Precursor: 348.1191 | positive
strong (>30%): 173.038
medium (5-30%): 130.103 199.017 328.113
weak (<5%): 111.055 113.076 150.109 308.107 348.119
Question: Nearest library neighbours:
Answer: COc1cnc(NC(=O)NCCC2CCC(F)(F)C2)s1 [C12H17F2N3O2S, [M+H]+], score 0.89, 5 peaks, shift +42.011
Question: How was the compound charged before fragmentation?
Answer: [M+H]+
Question: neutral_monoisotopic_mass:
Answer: 347.1115
Question: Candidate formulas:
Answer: C14H19F2N3O3S (+0.9 ppm), C17H13N7O2 (-3.6 ppm), C11H17F4N3O5 (+4.0 ppm); 38 CHNOPSFCl formulas within 5 ppm
Question: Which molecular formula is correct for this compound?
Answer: C14H19F2N3O3S
Question: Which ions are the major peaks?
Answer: 328.113 C14H19FN3O3S+; 199.017 C7H7N2O3S+; 173.038 C6H9N2O2S+
Question: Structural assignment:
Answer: CS(=O)(=O)c1ccnc(NC(=O)NCCC2CCC(F)(F)C2)c1
Question: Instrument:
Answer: Orbitrap ID-X
Question: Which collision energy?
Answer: 30% (normalized)
